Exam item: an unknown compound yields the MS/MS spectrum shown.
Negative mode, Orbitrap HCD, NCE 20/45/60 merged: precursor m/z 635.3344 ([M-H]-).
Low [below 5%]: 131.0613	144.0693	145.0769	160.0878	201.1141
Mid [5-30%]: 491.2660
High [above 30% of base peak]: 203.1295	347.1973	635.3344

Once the [M-H]- adduct is accounted for, M = 635.3344 + 1.0073 = 636.3417 Da.
5 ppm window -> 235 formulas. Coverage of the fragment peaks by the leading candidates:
C33H48F3N4O3P +0.1 ppm, 100%
C34H48ClF3N4O2 -0.2 ppm, 100%
C35H46F2N6OS -0.8 ppm, 100%
C38H40N10 -3.2 ppm, 100%
Tied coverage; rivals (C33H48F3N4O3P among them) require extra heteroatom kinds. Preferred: C38H40N10, -3.2 ppm, RDBE 24.
Key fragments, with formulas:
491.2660 C29H31N8-, loss of C9H8N2
347.1973 C20H23N6-, loss of C18H16N4
160.0878 C9H10N3-, loss of C29H29N7
131.0613 C8H7N2-, loss of C30H32N8
All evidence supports C38H40N10 with the connectivity Cc1ccc2nc(CN(CCN(Cc3nc4ccc(C)cc4[nH]3)Cc3nc4ccc(C)cc4[nH]3)Cc3nc4ccc(C)cc4[nH]3)[nH]c2c1.
